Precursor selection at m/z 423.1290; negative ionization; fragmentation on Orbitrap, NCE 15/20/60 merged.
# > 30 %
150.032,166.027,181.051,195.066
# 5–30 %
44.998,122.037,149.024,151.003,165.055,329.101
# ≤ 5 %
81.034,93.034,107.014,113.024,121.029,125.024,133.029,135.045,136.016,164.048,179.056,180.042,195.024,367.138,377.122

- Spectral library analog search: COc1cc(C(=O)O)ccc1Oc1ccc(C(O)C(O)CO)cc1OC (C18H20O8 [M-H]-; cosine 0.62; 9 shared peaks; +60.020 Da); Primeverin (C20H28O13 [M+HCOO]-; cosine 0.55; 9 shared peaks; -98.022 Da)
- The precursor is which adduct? [M+HCOO]-
- Calculate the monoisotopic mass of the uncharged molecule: 378.1315
- Formulas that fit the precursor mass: C14H27N4O2PS2 (-1.3 ppm), C19H22O8 (-1.8 ppm), C13H27ClO10 (+4.0 ppm), C14H24FN4O3PS (+4.6 ppm); 65 CHNOPSFCl formulas within 5 ppm
- Elemental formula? C19H22O8
- MS2 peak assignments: 195.066 C10H11O4-, 181.051 C9H9O4-, 166.027 C8H6O4-, 165.055 C9H9O3-, 150.032 C8H6O3-
- Into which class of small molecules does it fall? Lignans, neolignans and related compounds
- Canonical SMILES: COC(=O)c1ccc(OC(CO)C(O)c2ccc(O)c(OC)c2)c(OC)c1
